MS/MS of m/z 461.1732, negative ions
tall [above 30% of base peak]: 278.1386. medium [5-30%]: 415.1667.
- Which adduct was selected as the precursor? [M+HCOO]-
- Elemental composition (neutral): C22H25FN2O5
- Write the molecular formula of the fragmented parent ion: C23H26FN2O7-
- Which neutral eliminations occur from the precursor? CH2O2 (formic acid from the adduct) to 415.1667
- Structure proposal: c1cc(F)ccc1NC(=O)OC1CCCC(NC(=O)c2ccc(OC)cc2OC)C1
- Which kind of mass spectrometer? Orbitrap ID-X
- Collision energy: 15% (normalized)
